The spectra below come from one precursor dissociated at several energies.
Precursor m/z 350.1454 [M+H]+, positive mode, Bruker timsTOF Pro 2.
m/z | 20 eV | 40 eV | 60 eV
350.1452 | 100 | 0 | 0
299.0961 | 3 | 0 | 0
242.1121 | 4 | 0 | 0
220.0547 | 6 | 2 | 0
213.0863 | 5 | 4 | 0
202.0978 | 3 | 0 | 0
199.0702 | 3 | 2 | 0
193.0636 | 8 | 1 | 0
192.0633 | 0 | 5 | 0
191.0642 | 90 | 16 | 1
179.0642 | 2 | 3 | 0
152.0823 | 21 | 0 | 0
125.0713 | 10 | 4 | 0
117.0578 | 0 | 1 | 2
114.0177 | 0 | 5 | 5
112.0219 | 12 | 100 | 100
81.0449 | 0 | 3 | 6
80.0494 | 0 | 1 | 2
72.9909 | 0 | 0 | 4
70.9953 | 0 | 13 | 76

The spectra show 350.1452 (C16H21FN5OS+) as the strongest signal at low energy, with 112.0219 (C5H6NS+) taking its place at high energy.
Q: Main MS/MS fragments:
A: 191.0642 C10H11N2S+, 152.0823 C7H10N3O+, 112.0219 C5H6NS+
Q: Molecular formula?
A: C16H20FN5OS
Q: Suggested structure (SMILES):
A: Cc1nc(CN2CC(F)CC2CN(C)C(=O)c2ccnnc2)cs1
